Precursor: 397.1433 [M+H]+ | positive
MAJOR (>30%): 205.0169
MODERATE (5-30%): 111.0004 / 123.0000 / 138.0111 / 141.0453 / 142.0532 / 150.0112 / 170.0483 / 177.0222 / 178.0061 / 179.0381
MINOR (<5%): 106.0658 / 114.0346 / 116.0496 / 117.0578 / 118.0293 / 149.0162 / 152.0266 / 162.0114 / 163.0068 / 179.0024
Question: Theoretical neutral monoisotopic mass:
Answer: 396.1353
Question: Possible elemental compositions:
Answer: C17H30FO3PS2 (+0.6 ppm), C14H20F4N6OS (+1.2 ppm), C21H21ClN4O2 (+1.8 ppm), C19H17FN6O3 (+3.6 ppm), C11H24F4N6OS2 (-7.3 ppm); 160 CHNOPSFCl formulas within 10 ppm
Question: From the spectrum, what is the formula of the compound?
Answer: C21H21ClN4O2
Question: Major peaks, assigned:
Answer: 205.0169 C10H6ClN2O+, 179.0381 C9H8ClN2+, 177.0222 C9H6ClN2+, 142.0532 C9H6N2+, 111.0004 C6H4Cl+
Question: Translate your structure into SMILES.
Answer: CCCC(=O)Nc1cccc(NC(=O)c2cnn(-c3ccccc3Cl)c2)c1C
Question: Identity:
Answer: N-(3-butanamido-2-methylphenyl)-1-(2-chlorophenyl)-1H-pyrazole-4-carboxamide
Question: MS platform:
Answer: Bruker timsTOF Pro 2
Question: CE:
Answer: 60 eV
Question: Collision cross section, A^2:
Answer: 208.8
